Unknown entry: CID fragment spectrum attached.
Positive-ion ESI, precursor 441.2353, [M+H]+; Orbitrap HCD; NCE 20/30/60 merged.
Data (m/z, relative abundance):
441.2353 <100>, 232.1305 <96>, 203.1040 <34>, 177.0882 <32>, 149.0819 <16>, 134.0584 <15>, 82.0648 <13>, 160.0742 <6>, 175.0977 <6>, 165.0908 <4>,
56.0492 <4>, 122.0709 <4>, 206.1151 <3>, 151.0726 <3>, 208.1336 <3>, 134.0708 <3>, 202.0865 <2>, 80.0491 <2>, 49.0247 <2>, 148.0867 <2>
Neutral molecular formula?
C21H28N8O3
Which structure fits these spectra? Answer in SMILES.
COc1ccc(CCNC(=O)CN2CCN(c3ncnc4c3nnn4C)CC2)cc1OC
